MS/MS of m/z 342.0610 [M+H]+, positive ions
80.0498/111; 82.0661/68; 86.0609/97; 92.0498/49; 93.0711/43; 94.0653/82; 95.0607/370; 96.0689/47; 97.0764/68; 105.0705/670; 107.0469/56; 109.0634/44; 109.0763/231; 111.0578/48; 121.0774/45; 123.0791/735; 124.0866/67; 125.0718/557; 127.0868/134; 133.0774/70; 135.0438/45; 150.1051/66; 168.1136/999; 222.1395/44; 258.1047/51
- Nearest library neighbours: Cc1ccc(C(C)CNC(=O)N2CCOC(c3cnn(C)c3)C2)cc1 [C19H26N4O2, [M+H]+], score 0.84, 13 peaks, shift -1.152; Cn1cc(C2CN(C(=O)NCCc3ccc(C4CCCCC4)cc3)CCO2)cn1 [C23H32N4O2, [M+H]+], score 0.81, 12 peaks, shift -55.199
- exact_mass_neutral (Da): 341.0533
- Formula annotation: C15H13F2NO4S
- Peak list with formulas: 135.0438 C8H7O2+
- Give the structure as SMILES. O=C(O)C(NS(=O)(=O)c1cccc(C(F)F)c1)c1ccccc1
- MS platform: Bruker timsTOF Pro 2
- Which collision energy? 40 eV
- CCS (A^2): 183.0
